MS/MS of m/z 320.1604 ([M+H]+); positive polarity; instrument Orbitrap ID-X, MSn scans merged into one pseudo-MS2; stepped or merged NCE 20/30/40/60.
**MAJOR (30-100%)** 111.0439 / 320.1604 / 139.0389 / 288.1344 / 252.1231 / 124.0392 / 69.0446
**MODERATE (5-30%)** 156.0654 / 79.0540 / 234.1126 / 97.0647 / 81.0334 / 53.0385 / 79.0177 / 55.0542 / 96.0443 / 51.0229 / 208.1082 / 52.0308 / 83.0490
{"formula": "C16H21N3O4", "smiles": "C1(Cn2ccnc2)CC(O)C(NC(=O)c2ccc(COC)o2)C1"}
